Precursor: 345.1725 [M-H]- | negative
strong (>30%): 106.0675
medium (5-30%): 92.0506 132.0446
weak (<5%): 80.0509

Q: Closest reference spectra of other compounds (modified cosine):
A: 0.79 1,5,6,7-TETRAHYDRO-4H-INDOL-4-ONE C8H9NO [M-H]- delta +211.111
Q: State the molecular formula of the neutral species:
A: C21H22N4O
Q: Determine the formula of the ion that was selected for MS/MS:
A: C21H21N4O-
Q: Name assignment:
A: N-(3-cyclopropyl-4-methyl-1-phenyl-1H-pyrazol-5-yl)-2-(6-methylpyridin-3-yl)acetamide
Q: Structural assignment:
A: Cc1ccc(CC(=O)Nc2c(C)c(C3CC3)nn2-c2ccccc2)cn1
Q: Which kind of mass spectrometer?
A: Bruker timsTOF Pro 2
Q: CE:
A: 60 eV
Q: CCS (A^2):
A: 191.5
